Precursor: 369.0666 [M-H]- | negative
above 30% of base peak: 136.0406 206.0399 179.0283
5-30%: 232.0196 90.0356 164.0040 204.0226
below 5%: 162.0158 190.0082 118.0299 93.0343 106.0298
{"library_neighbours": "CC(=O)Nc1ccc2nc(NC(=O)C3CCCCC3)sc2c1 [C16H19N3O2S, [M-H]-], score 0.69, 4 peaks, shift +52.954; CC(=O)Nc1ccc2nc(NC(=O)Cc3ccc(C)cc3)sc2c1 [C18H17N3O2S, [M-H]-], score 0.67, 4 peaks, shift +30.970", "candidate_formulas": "C17H14N4O4S (+0.8 ppm), C11H15N8O3PS (+3.6 ppm), C16H18O8S (+4.4 ppm); 161 CHNOPSFCl formulas within 10 ppm", "formula": "C17H14N4O4S", "smiles": "CC(=O)Nc1ccc2nc(NC(=O)Cc3ccccc3[N+](=O)[O-])sc2c1", "name": "N-(6-acetamido-1,3-benzothiazol-2-yl)-2-(2-nitrophenyl)acetamide", "instrument": "Bruker timsTOF Pro 2", "collision_energy": "40 eV", "ccs": "192.1"}
